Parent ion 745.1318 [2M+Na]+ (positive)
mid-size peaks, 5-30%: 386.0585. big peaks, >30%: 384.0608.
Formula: C14H14F3N3O3S
Instrument: Bruker timsTOF Pro 2
Collision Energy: 40 eV
Ccs: 243.8
